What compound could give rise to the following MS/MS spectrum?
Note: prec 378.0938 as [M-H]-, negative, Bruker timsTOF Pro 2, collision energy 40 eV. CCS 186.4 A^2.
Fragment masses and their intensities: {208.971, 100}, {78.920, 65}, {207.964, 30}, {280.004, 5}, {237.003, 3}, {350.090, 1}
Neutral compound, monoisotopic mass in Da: 379.1008
Which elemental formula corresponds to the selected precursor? C16H21BrN5O-
Which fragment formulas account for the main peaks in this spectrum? 78.920 Br-
Label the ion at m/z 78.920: Br-
Product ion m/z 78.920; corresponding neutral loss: C16H21N5O
Can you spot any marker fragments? 78.920 = bromide
Which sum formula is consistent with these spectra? C16H22BrN5O
How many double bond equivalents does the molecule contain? 8
Which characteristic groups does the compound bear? amide; pyridine; aryl bromide
Deduced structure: Brc1cncc(-c2cn(C(C)C(=O)NC(C)(C)CC)nn2)c1C
